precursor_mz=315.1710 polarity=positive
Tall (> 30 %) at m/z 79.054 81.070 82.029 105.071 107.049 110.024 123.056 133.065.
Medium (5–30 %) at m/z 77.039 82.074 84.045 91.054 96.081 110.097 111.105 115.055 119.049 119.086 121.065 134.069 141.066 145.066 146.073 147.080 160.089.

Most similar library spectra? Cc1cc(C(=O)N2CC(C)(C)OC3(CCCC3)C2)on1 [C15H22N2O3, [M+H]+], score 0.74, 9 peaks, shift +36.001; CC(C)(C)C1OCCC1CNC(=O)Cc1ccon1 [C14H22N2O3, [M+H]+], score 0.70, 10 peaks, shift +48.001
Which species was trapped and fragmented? [M+H]+
Mass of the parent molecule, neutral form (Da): 314.1630
Give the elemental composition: C18H22N2O3
Formula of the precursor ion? C18H23N2O3+
Structure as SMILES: C1(Oc2ccccc2)CC(N(C)C(=O)c2cc(C)no2)C1(C)C
MS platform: Bruker timsTOF Pro 2
Which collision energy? 40 eV
CCS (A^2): 176.1
